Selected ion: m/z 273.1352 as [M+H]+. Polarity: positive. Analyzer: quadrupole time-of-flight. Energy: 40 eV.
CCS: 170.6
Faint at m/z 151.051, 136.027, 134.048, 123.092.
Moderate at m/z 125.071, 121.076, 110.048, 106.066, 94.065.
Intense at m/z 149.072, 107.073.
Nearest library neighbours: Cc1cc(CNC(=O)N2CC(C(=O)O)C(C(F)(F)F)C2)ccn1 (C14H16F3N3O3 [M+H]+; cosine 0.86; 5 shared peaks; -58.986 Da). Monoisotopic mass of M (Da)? 272.1273. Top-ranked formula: C14H16N4O2. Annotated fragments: 149.072 C8H9N2O+; 121.076 C7H9N2+; 107.073 C7H9N+. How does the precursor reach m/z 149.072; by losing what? C6H8N2O. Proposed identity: 3-(2-methoxypyridin-3-yl)-1-[(3-methylpyridin-4-yl)methyl]urea. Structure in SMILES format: COc1ncccc1NC(=O)NCc1ccncc1C.
